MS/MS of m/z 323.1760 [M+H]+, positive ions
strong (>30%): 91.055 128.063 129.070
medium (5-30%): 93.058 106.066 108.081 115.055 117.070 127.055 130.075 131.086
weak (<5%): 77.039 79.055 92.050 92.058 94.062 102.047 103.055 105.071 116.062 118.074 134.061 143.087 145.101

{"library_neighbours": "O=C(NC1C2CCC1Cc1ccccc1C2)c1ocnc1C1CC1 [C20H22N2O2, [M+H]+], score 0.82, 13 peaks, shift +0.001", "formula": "C20H22N2O2", "precursor_ion": "C20H23N2O2+", "fragments": "129.070 C10H9+; 128.063 C10H8+; 108.081 C7H10N+; 93.058 C6H7N+; 91.055 C7H7+", "diagnostic_ions": "91.055 = benzyl/tropylium; 77.039 = phenyl", "rdbe": "11", "groups": "amide, benzene ring", "name": "2-methyl-3-[2-(1,2,3,4-tetrahydronaphthalen-2-yl)acetamido]benzamide", "smiles": "Cc1c(NC(=O)CC2CCc3ccccc3C2)cccc1C(N)=O", "instrument": "Bruker timsTOF Pro 2", "collision_energy": "60 eV", "ccs": "179.1"}
